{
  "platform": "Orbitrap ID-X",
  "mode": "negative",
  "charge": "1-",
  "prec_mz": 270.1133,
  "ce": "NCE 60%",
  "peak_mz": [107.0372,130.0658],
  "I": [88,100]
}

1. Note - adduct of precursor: [M-H]-
2. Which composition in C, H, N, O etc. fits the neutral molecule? C16H17NO3
3. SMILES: Cc1ccoc1CN1CCc2c(cccc2C(=O)O)C1
